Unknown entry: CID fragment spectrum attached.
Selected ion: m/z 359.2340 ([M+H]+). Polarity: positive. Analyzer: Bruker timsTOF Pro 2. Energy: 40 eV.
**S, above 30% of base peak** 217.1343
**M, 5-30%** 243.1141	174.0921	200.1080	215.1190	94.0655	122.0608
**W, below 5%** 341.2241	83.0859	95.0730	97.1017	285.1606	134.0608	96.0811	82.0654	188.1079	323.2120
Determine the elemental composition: C21H30N2O3. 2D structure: C(=O)(CC(O)CC(C)(C)C)N1CCC(c2nc3cccc(C)c3o2)CC1.
